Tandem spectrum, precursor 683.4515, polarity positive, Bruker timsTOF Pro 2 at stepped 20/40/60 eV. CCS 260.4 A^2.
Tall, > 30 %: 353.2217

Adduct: [2M+Na]+
Formula: C20H30N2O2
Precursor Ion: C40H60N4NaO4+
